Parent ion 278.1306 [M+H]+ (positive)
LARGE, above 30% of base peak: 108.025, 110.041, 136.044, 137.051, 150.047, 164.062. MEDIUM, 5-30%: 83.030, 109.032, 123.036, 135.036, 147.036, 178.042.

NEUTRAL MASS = 277.1227
FORMULA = C14H16FN3O2
SMILES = CC(C)C1(C(=O)Nc2nc3ccc(F)cc3[nH]2)COC1
INSTRUMENT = Bruker timsTOF Pro 2
COLLISION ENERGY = 60 eV
CCS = 168.1
